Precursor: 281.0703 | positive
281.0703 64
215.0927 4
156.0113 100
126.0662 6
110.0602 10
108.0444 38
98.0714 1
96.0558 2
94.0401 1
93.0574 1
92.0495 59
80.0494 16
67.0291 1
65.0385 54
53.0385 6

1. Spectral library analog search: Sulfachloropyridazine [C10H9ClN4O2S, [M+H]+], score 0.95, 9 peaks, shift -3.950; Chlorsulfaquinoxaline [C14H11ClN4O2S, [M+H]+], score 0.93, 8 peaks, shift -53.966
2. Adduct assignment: [M+H]+
3. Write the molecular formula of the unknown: C11H12N4O3S
4. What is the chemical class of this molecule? Benzenoids > Benzene and substituted derivatives > Benzenesulfonamides
5. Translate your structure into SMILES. COc1nccnc1NS(=O)(=O)c1ccc(N)cc1
6. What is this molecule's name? Sulfalene
7. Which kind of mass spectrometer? Orbitrap ID-X, MSn scans merged into one pseudo-MS2
8. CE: NCE 15/20/30/40/60 merged
